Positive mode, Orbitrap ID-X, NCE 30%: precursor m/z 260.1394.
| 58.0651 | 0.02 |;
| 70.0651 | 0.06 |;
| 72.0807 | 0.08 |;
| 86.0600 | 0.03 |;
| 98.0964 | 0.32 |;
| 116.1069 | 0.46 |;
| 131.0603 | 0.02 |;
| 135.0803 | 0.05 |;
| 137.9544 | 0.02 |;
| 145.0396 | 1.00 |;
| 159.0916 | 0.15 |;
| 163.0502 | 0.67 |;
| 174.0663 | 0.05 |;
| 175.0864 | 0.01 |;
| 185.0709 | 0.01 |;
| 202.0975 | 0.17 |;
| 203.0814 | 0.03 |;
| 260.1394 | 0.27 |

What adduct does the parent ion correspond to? [M+H]+
Which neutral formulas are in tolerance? C14H17N3O2 (+0.2 ppm), C7H17N9S (-2.5 ppm), C11H21ClF3N (+2.6 ppm), C9H18ClN7 (+3.5 ppm), C11H18FN3O3 (-4.2 ppm); 7 CHNOPSFCl formulas within 5 ppm
Composition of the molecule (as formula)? C14H17N3O2
Please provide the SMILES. CC1CN(C(=O)c2n[nH]c3ccccc23)CCCO1
